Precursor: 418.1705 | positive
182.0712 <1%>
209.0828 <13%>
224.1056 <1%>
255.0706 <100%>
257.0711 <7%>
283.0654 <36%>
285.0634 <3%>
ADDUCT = [M+H]+
FORMULA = C23H23N5OS
SMILES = Cc1cc(C)c(NC(=O)CSc2nc(C)nc3c2cnn3-c2ccccc2)c(C)c1
INSTRUMENT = Bruker timsTOF Pro 2
COLLISION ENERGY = 40 eV
CCS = 209.1
